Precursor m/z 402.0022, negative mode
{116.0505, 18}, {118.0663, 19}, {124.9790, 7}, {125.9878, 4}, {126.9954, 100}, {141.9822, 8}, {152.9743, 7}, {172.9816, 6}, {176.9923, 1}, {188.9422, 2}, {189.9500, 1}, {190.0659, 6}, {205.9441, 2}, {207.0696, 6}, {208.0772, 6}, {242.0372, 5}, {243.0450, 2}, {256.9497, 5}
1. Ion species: [M-H]-
2. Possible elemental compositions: C16H12ClF2NO5S (+0.5 ppm), C12H17Cl2FN3O3PS (+1.3 ppm), C13H6FN9O2S2 (+6.2 ppm); 224 CHNOPSFCl formulas within 10 ppm
3. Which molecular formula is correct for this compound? C16H12ClF2NO5S
4. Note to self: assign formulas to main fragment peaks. 126.9954 C6H4ClO-; 124.9790 C6H2ClO-; 118.0663 C8H8N-; 116.0505 C8H6N-
5. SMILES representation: O=C(O)c1cccc2c1N(S(=O)(=O)c1ccc(OC(F)F)c(Cl)c1)CC2
6. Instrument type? Bruker timsTOF Pro 2
7. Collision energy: 60 eV
8. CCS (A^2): 183.9
